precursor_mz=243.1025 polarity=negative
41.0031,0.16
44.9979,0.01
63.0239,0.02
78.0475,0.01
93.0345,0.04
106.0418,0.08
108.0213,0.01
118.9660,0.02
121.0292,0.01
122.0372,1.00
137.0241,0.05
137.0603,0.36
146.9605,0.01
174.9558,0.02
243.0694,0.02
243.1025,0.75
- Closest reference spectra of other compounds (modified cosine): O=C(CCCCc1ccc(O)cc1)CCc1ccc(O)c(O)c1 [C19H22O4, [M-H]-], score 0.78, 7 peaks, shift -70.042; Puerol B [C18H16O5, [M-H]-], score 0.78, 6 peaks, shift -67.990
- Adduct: [M-H]-
- Neutral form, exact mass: 244.1099
- Candidate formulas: C15H16O3 (-0.7 ppm), C8H16N6OS (-3.5 ppm), C10H19F3OS (-4.5 ppm); 9 CHNOPSFCl formulas within 5 ppm
- Which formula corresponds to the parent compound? C15H16O3
- State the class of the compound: Stilbenes
- Which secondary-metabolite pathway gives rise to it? Shikimates and Phenylpropanoids; Stilbenoids; Monomeric stilbenes
- Report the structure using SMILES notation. c1cccc(CCc2cc(O)cc(OC)c2)c1O
- What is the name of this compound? Batatasin IV
- Organisms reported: Dioscorea alata, Dioscorea rotundata, among others
- MS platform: Orbitrap ID-X, MSn scans merged into one pseudo-MS2
- Collision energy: NCE 20/40/45/60 merged
